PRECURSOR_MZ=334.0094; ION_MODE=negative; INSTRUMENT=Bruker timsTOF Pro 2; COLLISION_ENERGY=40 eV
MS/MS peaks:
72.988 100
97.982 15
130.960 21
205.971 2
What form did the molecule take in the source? [M-H]-
Best-fit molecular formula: C12H9N5O3S2
Major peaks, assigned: 97.982 C2N3S-
Neutral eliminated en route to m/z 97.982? C10H8N2O3S
What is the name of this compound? 5-({[3-(1,3-dioxaindan-5-yl)-1,2,4-oxadiazol-5-yl]methyl}sulfanyl)-1,3,4-thiadiazol-2-amine
Proposed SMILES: Nc1nnc(SCc2nc(-c3ccc4c(c3)OCO4)no2)s1
